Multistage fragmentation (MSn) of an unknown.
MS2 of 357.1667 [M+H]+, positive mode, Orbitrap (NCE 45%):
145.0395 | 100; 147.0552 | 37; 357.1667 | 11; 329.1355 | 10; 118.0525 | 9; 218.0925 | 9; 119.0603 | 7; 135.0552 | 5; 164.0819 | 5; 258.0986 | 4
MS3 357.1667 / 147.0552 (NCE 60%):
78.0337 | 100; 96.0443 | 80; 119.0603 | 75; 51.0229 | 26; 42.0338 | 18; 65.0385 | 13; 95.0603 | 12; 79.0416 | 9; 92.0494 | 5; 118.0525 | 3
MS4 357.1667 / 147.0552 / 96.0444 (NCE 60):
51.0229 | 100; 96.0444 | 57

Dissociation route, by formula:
C17H21N6O3+, minus C9H14N4O2 gives C8H7N2O+, minus C3HN gives C5H6NO+
Question: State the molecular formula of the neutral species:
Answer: C17H20N6O3
Question: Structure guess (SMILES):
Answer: CCn1c(C2CC(OC)CN2C(=O)c2ccc3nccn3c2)n[nH]c1=O
